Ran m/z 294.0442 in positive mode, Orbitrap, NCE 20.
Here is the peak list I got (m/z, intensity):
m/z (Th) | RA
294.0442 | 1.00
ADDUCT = [M+H-H2O]+
CANDIDATE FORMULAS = C15H15Cl2NO2 (-1.6 ppm), C8H14ClF4N3OS (-2.4 ppm), C11H7F2N5O4 (+2.8 ppm), C15H10N3O3P (+4.9 ppm); 35 CHNOPSFCl formulas within 5 ppm
FORMULA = C15H15Cl2NO2
